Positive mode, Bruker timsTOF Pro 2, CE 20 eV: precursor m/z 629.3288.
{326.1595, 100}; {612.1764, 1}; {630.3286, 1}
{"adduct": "[2M+Na]+", "formula": "C15H21N5O2", "fragments": "326.1595 C15H21N5NaO2+"}
